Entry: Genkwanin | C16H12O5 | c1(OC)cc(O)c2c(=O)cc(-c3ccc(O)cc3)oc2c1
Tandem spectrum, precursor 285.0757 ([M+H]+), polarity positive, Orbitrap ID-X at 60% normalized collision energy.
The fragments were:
{"mz": [67.0178, 91.0542, 119.0493, 120.0571, 121.0285, 124.0156, 145.0286, 160.0521, 167.0342, 168.0573, 169.0651, 185.0447, 186.0680, 187.0393, 196.0523, 197.0600, 213.0551, 242.0578, 270.0528, 285.0764], "intensity": [5, 5, 13, 7, 6, 37, 7, 4, 23, 3, 3, 4, 3, 10, 5, 16, 12, 100, 14, 17], "annotation": ["", "", "C8H7O+", "", "", "", "C9H5O2+", "", "", "", "", "", "", "", "", "", "", "C14H10O4+", "C15H10O5+", "C16H13O5+"]}
